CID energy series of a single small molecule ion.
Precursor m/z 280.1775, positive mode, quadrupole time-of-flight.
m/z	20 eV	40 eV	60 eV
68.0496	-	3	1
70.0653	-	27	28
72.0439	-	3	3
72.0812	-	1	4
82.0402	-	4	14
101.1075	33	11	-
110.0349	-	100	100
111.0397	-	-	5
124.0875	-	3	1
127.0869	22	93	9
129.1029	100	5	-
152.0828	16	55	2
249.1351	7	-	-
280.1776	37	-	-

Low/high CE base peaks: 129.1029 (C6H13N2O+) / 110.0349 (C4H4N3O+).
Q: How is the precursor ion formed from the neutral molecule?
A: [M+H]+
Q: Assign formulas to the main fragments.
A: 152.0828 C7H10N3O+; 129.1029 C6H13N2O+; 127.0869 C6H11N2O+; 110.0349 C4H4N3O+; 101.1075 C5H13N2+; 82.0402 C3H4N3+; 70.0653 C4H8N+
Q: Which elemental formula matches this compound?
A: C13H21N5O2
Q: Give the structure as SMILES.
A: CCCn1cc(NC(=O)N2CCCN(C)C(=O)C2)cn1
